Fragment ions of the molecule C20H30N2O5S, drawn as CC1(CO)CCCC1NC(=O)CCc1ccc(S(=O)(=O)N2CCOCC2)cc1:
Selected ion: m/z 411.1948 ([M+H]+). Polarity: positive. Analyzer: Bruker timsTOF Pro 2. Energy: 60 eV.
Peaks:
strong (>30%): 112.1124 [C7H14N+] 95.0859 [C7H11+]
medium (5-30%): 190.1230 [C12H16NO+] 176.1075 [C11H14NO+] 148.0760 [C9H10NO+] 131.0494 [C9H7O+] 103.0546 [C8H7+] 67.0545 [C5H7+]
